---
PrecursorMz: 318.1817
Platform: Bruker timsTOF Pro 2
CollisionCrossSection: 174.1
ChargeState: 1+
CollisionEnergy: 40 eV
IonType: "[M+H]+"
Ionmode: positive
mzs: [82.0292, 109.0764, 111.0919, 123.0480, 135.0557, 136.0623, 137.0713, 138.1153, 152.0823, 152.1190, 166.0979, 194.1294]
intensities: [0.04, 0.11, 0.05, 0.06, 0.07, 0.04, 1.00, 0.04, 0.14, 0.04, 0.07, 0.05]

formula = C17H23N3O3
smiles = CCc1c(C(=O)NCC(C)Oc2ccc(OC)cc2)cnn1C
name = 5-ethyl-N-[2-(4-methoxyphenoxy)propyl]-1-methyl-1H-pyrazole-4-carboxamide
